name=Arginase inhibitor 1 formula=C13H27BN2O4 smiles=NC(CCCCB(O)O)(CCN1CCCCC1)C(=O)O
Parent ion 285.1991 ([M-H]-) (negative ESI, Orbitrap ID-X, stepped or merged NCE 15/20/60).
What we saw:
strong (>30%): 267.1876 [C13H24BN2O3-]
medium (5-30%): 42.9993 [BO2-] 112.0207
